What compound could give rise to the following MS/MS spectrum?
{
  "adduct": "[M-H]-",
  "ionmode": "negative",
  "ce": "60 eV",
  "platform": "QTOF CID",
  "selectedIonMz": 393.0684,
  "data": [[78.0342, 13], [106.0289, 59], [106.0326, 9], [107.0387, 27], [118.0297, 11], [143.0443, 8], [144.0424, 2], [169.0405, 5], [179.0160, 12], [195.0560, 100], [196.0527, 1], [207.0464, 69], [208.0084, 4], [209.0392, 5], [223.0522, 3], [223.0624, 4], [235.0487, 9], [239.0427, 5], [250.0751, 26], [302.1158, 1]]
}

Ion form [M-H]-; neutral M computed as 393.0684 + 1.0073 = 394.0757.
Mass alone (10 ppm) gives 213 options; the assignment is C18H19ClN2O4S, error +0.7 ppm, RDBE 10.
Main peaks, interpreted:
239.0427 C11H12ClN2S-, loss of C7H6O4
208.0084 C9H6NO3S-, loss of C9H12ClNO
118.0297 C7H4NO-, loss of C11H14ClNO3S
106.0289 C6H4NO-, loss of C12H14ClNO3S
78.0342 C5H4N-, loss of C13H14ClNO4S
Possible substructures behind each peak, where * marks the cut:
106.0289 *Nc1ccc(O*)cc1
All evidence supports C18H19ClN2O4S with the connectivity COc1ccc(NS(=O)(=O)c2cc(NC(=O)C3CCC3)ccc2Cl)cc1.
